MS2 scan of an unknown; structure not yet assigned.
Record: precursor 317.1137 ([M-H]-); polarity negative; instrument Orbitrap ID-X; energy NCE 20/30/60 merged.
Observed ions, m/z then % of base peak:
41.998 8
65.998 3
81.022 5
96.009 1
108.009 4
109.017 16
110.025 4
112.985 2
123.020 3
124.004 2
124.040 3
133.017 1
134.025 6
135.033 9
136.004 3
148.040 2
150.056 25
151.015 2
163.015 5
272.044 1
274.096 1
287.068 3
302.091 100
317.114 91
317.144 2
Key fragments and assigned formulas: 302.091 C15H14N2O5-; 150.056 C8H8NO2-; 135.033 C7H5NO2-; 109.017 C5H3NO2-; 41.998 CNO-. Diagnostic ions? 41.998 = cyanate. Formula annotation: C16H18N2O5. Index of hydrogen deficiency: 9. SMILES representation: COc1ccc(CNC(=O)c2cc(=O)c(OC)c[nH]2)cc1OC.
